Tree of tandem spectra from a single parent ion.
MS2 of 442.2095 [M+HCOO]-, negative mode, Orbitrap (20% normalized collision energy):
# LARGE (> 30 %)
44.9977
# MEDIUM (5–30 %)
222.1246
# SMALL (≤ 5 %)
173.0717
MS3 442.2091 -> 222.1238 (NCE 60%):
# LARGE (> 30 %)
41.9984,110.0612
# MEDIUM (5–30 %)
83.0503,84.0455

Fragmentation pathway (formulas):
C22H28N5O5- -(C11H12N2O3)-> C11H16N3O2-
- Deduce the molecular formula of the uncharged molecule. C21H27N5O3
- Name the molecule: 4-cyclopropaneamido-N-[2-(3-phenyl-1,2,4-oxadiazol-5-yl)propyl]piperidine-1-carboxamide
- Identify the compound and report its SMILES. O=C(NCC(C)c1nc(-c2ccccc2)no1)N1CCC(NC(=O)C2CC2)CC1
